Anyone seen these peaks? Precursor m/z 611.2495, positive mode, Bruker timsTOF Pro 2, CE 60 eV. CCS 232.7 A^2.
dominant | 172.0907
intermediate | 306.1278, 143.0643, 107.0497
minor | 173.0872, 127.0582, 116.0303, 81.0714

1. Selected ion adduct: [2M+H]+
2. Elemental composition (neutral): C15H19N3O2S
3. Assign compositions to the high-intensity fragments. 172.0907 C7H14N3S+, 143.0643 C6H11N2S+, 107.0497 C7H7O+
4. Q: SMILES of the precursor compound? CC(C)(C)c1nnc(CNC(=O)Cc2cccc(O)c2)s1
